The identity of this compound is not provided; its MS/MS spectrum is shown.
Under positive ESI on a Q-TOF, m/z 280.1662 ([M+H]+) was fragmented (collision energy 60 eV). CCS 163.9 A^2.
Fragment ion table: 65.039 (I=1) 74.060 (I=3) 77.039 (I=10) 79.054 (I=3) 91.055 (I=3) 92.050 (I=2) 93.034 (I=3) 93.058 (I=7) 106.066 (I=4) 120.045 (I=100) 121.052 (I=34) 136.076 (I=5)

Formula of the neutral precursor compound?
C14H21N3O3
Proposed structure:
CNC(=O)CCN(C)C(=O)CNc1ccccc1OC
